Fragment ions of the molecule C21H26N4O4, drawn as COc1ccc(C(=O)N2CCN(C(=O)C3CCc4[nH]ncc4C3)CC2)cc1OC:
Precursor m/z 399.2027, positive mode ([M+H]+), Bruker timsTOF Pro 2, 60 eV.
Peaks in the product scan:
strong (>30%): 121.077 137.060 165.055
medium (5-30%): 77.039 79.055 94.042 94.066 122.037
